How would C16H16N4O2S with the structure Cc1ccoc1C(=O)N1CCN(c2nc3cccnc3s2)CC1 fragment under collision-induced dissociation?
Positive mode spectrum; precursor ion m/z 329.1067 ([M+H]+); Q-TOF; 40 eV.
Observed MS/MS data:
107.0497 3
109.0290 100
151.0329 2
152.0709 2
178.0437 6
178.0866 29
329.1075 7
